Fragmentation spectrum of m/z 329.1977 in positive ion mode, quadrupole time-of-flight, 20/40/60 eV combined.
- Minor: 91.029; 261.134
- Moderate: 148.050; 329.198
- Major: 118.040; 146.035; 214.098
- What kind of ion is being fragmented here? [M+H]+
- Suggest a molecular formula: C18H24N4O2
- Which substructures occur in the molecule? amide, methoxy, pyridine, pyrazole
- Write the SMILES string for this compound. COC1CC(N(C)C(=O)c2cnc3c(cnn3C3CCCC3)c2)C1
